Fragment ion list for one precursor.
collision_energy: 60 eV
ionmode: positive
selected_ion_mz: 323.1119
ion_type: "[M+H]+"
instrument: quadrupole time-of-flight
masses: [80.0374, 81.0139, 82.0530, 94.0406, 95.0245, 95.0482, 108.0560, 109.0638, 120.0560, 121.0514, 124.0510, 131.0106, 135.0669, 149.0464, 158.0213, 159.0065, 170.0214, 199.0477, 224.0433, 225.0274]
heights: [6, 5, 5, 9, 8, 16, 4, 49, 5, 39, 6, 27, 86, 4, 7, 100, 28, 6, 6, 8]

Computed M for [M+H]+: 323.1119 - 1.0073 = 322.1046
Mass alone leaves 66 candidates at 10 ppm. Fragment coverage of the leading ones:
C10H19FN6OS2 +0.1 ppm, 99%
C10H11FN10O2 -1.3 ppm, 99%
C15H13F3N4O +1.5 ppm, 100%
C9H15FN6O6 +2.8 ppm, 99%
C11H20FN4O2PS +5.5 ppm, 100%
Candidate C15H13F3N4O preferred (+1.5 ppm, RDBE 10); candidates such as C11H20FN4O2PS achieve the same coverage only with more heteroatom kinds.
My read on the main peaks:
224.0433 C10H5F3N3+, loss of C5H9NO
159.0065 C7H2F3O+, loss of C8H12N4
158.0213 C7H3F3N+, loss of C8H11N3O
135.0669 C6H7N4+, loss of C9H7F3O
131.0106 C6H2F3+, loss of C9H12N4O
124.0510 C5H6N3O+, loss of C10H8F3N
121.0514 C5H5N4+, loss of C10H9F3O
120.0560 C6H6N3+, loss of C9H8F3NO
80.0374 C4H4N2+, loss of C11H10F3N2O
Proposed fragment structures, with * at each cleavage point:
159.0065 *C(=O)c1ccc(F)c(F)c1F
131.0106 *c1ccc(F)c(F)c1F
124.0510 *C(=O)Nc1cncnc1*
80.0374 *c1cncnc1*
Annotation: O=C(Nc1cncnc1N1CCCC1)c1ccc(F)c(F)c1F, C15H13F3N4O
